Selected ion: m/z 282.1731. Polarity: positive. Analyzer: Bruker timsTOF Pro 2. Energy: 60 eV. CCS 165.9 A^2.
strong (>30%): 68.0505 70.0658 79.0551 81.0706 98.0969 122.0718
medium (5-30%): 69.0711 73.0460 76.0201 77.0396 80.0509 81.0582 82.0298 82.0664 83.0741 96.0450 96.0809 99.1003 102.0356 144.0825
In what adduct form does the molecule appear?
[M+H]+
MolecularFormula:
C13H20FN5O
Anyone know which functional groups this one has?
urea, piperidine
Proposed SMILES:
CC1(F)CCCN(C(=O)NCc2nc(C3CC3)n[nH]2)C1
